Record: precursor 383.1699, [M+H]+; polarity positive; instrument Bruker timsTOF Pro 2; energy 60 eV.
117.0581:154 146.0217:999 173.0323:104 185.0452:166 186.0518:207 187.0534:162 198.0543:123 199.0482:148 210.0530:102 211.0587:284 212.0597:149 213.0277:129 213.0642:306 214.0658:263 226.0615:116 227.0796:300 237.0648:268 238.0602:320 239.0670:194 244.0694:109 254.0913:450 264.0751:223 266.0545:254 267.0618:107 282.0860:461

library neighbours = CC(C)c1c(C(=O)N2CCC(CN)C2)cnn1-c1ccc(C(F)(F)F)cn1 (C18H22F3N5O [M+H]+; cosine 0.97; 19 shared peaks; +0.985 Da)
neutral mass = 382.1617
candidate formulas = C11H21F3N10S (+0.7 ppm), C13H27FN6O2S2 (+1.4 ppm), C18H21F3N4O2 (+2.5 ppm), C14H28Cl2N6O2 (-6.4 ppm); 97 CHNOPSFCl formulas within 10 ppm
formula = C18H21F3N4O2
groups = amide, alcohol, pyridine, piperidine, pyrazole, trifluoromethyl
smiles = CC(C)c1c(C(=O)N2CCC(O)CC2)cnn1-c1ccc(C(F)(F)F)cn1
name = 1-[5-(propan-2-yl)-1-[5-(trifluoromethyl)pyridin-2-yl]-1H-pyrazole-4-carbonyl]piperidin-4-ol
